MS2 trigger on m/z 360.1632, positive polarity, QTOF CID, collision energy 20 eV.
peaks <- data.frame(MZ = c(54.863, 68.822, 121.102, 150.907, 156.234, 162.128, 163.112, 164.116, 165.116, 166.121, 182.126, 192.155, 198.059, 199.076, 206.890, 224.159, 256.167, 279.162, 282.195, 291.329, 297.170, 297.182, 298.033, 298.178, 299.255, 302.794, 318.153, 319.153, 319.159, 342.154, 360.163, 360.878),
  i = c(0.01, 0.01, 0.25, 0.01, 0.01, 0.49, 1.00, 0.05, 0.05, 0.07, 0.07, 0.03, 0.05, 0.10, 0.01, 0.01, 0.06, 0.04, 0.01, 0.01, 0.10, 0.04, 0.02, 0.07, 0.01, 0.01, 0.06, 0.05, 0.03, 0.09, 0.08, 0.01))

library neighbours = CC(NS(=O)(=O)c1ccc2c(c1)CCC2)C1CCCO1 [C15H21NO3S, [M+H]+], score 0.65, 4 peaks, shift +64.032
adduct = [M+H]+
candidate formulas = C10H21ClF3N9 (-0.4 ppm), C20H25NO3S (+1.1 ppm), C13H19F6N5 (+4.1 ppm); 62 CHNOPSFCl formulas within 10 ppm
formula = C20H25NO3S
rdbe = 9
groups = amide; benzene ring; furan
name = 3-(methanesulfinylmethyl)-N-(2,6,6-trimethyl-4,5,6,7-tetrahydro-1-benzofuran-4-yl)benzamide
smiles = Cc1cc2c(o1)CC(C)(C)CC2NC(=O)c1cccc(CS(C)=O)c1
